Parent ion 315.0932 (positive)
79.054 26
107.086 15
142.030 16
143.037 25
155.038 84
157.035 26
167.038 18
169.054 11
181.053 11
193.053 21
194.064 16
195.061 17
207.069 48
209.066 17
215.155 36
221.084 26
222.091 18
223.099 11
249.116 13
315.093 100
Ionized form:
[M+H]+
Molecular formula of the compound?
C14H19ClN2O2S
Main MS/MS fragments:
221.084 C12H14ClN2+, 215.155 C14H19N2+, 207.069 C11H12ClN2+, 155.038 C7H8ClN2+, 79.054 C6H7+
Structure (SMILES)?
Cc1ccnc(N2CCCC3(CCS(=O)(=O)C3)C2)c1Cl
Instrument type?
Bruker timsTOF Pro 2
Which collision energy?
40 eV
CCS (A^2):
163.7
